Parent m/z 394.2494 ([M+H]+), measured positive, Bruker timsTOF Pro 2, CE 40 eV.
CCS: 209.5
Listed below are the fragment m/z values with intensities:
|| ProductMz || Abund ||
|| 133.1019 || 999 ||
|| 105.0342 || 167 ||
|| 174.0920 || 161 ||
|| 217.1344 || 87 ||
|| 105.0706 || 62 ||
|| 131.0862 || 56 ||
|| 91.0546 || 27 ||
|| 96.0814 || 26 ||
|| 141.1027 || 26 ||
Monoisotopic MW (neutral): 393.2416
Precursor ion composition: C24H32N3O2+
Q: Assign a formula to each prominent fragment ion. 217.1344 C13H17N2O+; 174.0920 C11H12NO+; 133.1019 C10H13+; 105.0706 C8H9+; 105.0342 C7H5O+
Peak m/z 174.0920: C11H12NO+
What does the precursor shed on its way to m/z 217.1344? C11H15NO
Identify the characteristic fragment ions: 105.0342 = benzoyl, 91.0546 = benzyl/tropylium
Composition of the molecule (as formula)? C24H31N3O2
Ring/double-bond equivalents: 11
Identify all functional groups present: amide; tertiary amine; benzene ring; piperidine
Molecular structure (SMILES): Cc1ccc(C(C)NC(=O)CN2CCC(NC(=O)c3ccccc3)CC2)cc1C
Assigned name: N-[1-({[1-(3,4-dimethylphenyl)ethyl]carbamoyl}methyl)piperidin-4-yl]benzamide
